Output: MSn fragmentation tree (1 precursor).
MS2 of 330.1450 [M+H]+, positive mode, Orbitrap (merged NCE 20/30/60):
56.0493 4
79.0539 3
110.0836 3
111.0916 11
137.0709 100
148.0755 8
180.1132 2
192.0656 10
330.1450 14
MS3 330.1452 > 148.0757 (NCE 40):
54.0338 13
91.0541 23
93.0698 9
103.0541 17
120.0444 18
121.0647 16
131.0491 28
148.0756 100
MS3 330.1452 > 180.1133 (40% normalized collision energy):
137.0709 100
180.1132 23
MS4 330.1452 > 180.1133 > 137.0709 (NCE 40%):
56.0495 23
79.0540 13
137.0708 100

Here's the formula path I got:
C17H20N3O4+ -(C8H10N2O3)-> C9H10NO+
C17H20N3O4+ -(C8H6O3)-> C9H14N3O+ -(C2H5N)-> C7H9N2O+
FORMULA: C17H19N3O4
SMILES: Cc1nn(C)c(C)c1C(=O)N1CCOc2ccccc2C1C(=O)O
NAME: 4-(1,3,5-trimethyl-1H-pyrazole-4-carbonyl)-2,3,4,5-tetrahydro-1,4-benzoxazepine-5-carboxylic acid
